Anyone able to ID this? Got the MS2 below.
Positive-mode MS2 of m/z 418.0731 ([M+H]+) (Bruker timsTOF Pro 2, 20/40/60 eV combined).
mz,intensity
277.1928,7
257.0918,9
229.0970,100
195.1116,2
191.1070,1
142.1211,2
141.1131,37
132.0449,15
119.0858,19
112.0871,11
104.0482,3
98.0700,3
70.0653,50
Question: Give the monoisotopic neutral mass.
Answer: 417.0647
Question: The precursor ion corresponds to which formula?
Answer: C20H18Cl2N3O3+
Question: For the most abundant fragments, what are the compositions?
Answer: 257.0918 C14H13N2O3+, 132.0449 C8H6NO+, 70.0653 C4H8N+
Question: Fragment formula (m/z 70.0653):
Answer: C4H8N+
Question: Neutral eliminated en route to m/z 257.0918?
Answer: C6H5Cl2N
Question: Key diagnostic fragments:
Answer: 70.0653 = pyrrolinium (proline/pyrrolidine immonium)
Question: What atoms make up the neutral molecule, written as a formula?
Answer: C20H17Cl2N3O3
Question: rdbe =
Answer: 13
Question: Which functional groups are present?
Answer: amide; benzene ring; pyrrolidine; aryl chloride
Question: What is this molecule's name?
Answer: 1-[2-(1,2-benzoxazol-3-yl)acetyl]-N-(2,4-dichlorophenyl)pyrrolidine-2-carboxamide
Question: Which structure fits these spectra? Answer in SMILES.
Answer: c1cc(NC(=O)C2CCCN2C(=O)Cc2noc3ccccc23)c(Cl)cc1Cl
